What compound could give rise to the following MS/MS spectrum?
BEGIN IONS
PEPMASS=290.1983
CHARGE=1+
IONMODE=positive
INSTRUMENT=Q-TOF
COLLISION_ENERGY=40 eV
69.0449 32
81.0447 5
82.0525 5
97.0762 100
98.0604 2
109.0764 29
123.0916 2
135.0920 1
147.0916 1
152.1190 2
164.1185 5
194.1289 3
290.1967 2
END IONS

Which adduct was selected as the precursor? [M+H]+. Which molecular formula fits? C15H23N5O. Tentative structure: C(C)n1cncc1CNC1CCOC1c1cn(C)nc1C. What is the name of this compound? (2R,3S)-2-(1,3-dimethyl-1H-pyrazol-4-yl)-N-[(1-ethyl-1H-imidazol-5-yl)methyl]oxolan-3-amine.
